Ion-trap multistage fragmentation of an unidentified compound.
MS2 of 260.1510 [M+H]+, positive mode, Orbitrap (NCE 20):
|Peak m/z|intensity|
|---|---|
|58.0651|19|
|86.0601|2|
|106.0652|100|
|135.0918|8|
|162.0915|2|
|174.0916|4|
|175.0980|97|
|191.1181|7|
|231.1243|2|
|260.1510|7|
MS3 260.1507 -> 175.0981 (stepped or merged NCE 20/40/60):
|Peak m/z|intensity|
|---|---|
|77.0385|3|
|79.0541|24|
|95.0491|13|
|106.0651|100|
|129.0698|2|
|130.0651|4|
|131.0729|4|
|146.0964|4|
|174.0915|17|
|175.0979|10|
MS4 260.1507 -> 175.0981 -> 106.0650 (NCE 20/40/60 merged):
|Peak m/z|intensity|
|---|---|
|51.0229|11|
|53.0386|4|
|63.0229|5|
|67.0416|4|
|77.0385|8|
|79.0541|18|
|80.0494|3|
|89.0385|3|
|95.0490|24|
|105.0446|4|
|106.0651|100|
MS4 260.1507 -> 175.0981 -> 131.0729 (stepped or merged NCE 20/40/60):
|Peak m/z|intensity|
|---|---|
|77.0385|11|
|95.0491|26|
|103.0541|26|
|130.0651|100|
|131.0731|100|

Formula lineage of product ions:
C13H18N5O+ -(C4H7NO)-> C9H11N4+ -(C2H3N3)-> C7H8N+
C13H18N5O+ -(C4H7NO)-> C9H11N4+ -(H2N3)-> C9H9N+
Empirical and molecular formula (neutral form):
C13H17N5O
Resolved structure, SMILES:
c1(NC(=O)C(C)CN)cccc(Cn2cncn2)c1
